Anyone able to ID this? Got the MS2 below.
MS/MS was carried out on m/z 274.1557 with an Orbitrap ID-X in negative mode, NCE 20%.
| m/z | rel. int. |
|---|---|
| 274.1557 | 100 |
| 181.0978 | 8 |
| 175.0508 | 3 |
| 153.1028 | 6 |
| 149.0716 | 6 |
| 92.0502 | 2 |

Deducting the [M-H]- adduct from the precursor gives 274.1557 + 1.0073 = 275.1630 Da.
Formula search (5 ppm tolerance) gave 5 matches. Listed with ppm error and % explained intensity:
C15H21N3O2 -1.5 ppm, 100%
C10H22ClN7 +1.7 ppm, 10%
C8H18FN9O +4.2 ppm, 55%
Given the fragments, C15H21N3O2 is the most plausible formula (-1.5 ppm; RDBE 7).
Fragment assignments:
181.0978 C9H13N2O2-, loss of C6H7N
175.0508 C9H7N2O2-, loss of C6H13N
153.1028 C8H13N2O-, loss of C7H7NO
149.0716 C8H9N2O-, loss of C7H11NO
These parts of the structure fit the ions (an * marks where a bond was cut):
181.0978 *C(=O)NCC(=O)NC1CCCCC1
175.0508 *C(=O)CNC(=O)c1cccnc1C
153.1028 *NCC(=O)NC1CCCCC1
149.0716 *CNC(=O)c1cccnc1C
We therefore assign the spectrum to Cc1ncccc1C(=O)NCC(=O)NC1CCCCC1, a compound of formula C15H21N3O2.
